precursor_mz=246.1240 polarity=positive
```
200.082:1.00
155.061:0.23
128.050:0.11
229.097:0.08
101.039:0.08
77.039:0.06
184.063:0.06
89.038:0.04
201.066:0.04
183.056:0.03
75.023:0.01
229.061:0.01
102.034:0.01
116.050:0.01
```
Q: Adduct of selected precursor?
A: [M+H]+
Q: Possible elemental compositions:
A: C13H15N3O2 (+1.2 ppm), C10H16FN3O3 (-3.5 ppm), C10H19ClF3N (+3.7 ppm); 10 CHNOPSFCl formulas within 10 ppm
Q: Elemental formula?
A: C13H15N3O2
Q: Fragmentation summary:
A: 229.097 C13H13N2O2+, 201.066 C11H9N2O2+, 200.082 C11H10N3O+, 184.063 C11H8N2O+, 155.061 C10H7N2+, 128.050 C9H6N+, 89.038 C7H5+, 77.039 C6H5+
Q: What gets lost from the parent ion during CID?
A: H3N (ammonia) to 229.097; C2H6O (ethanol) to 200.082
Q: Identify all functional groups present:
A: ester, primary amine, benzene ring, pyrazole
Q: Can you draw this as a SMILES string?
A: CCOC(=O)c1ccn(-c2cccc(CN)c2)n1
Q: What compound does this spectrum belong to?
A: ethyl 1-[3-(aminomethyl)phenyl]-1H-pyrazole-3-carboxylate
Q: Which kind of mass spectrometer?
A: Bruker timsTOF Pro 2
Q: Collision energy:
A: stepped 20/40/60 eV
Q: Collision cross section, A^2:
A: 157.9
